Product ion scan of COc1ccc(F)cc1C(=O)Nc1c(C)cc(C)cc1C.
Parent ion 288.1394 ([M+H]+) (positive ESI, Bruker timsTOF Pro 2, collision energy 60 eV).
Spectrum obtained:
s, 30-100% | 95.0298 110.0170
m, 5-30% | 75.0233 77.0388 82.0217 97.0455 138.0120 153.0354
Ion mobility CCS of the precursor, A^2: 165.7
